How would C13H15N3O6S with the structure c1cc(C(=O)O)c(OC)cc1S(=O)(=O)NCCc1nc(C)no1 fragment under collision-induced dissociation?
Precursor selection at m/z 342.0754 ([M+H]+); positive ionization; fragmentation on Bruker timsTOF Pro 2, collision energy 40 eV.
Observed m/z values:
77.038 4
93.034 7
95.050 29
99.056 4
108.021 7
111.056 19
119.014 3
121.029 23
123.044 7
133.028 4
134.037 100
136.017 35
151.040 98
162.055 26
189.067 5
199.007 13
226.017 95
228.013 3
260.106 3
324.065 5
Collision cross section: 179.4
